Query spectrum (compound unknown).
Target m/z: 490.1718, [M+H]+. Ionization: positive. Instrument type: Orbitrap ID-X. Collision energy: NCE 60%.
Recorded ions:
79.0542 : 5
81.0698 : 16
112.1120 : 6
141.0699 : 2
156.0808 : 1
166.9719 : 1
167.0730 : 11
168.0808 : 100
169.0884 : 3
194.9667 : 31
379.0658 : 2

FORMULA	C28H28ClN3OS
CLASS	Organoheterocyclic compounds > Pyridines and derivatives > Phenylpyridines
GROUPS	amide; secondary amine; benzene ring; pyridine; thiophene; aryl chloride
SMILES	CNC1CCC(N(Cc2cccc(-c3ccncc3)c2)C(=O)c2sc3ccccc3c2Cl)CC1
